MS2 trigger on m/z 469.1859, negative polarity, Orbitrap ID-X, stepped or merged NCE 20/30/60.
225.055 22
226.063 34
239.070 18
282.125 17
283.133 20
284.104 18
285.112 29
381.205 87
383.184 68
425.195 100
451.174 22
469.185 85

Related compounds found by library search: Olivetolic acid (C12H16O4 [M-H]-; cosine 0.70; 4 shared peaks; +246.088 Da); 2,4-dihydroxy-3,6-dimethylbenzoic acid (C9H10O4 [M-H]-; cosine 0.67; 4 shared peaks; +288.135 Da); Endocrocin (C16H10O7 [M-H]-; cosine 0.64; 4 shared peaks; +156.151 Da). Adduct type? [M-H]-. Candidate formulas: C20H31N4O7P (+0.3 ppm), C20H39O6PS2 (+1.3 ppm), C26H30O8 (-1.9 ppm); 126 CHNOPSFCl formulas within 5 ppm. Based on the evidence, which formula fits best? C26H30O8. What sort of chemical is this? Depsides and depsidones. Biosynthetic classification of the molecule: Polyketides; Aromatic polyketides; Depsidones. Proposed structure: O1c2cc(O)cc(CC(=O)CCCCC)c2C(=O)Oc2cc(O)c(C(=O)O)c(CCCCC)c21. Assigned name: Physodic acid. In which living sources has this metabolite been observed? Hypogymnia vittata, Hypogymnia tubulosa, Hypogymnia physodes and others.
